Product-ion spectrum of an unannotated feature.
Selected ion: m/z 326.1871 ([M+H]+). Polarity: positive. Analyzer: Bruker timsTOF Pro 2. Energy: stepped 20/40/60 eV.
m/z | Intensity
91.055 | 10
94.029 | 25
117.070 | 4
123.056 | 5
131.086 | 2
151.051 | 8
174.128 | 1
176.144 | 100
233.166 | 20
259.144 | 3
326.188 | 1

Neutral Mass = 325.1790
Precursor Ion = C19H24N3O2+
Fragments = 233.166 C14H21N2O+, 176.144 C12H18N+, 151.051 C7H7N2O2+, 94.029 C5H4NO+, 91.055 C7H7+
Diagnostic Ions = 91.055 = benzyl/tropylium
Formula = C19H23N3O2
Rdbe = 10
Groups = amide, benzene ring, piperidine
Smiles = O=C(NCC(=O)N1CCC(Cc2ccccc2)CC1)c1ccc[nH]1
